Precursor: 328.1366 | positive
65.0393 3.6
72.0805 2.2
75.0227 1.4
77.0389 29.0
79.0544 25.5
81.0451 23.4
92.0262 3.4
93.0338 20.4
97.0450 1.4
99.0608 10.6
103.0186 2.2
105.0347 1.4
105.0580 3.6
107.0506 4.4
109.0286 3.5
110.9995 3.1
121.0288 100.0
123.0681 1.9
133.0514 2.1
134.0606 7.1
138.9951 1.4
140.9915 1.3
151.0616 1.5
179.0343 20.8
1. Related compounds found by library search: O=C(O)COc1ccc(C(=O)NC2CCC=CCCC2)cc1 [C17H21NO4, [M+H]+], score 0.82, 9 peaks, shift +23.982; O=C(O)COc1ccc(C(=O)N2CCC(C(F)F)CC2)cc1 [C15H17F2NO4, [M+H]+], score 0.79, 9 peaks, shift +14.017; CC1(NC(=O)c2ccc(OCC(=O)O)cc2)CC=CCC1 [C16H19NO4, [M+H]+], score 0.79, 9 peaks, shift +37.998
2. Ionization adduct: [M+H]+
3. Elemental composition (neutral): C16H19F2NO4
4. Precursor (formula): C16H20F2NO4+
5. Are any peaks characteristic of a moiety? 77.0389 = phenyl
6. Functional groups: carboxylic acid, amide, benzene ring
7. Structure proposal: CN(C(=O)c1ccc(OCC(=O)O)cc1)C1CCC(F)(F)CC1
8. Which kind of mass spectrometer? Bruker timsTOF Pro 2
9. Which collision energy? 60 eV
10. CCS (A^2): 176.8
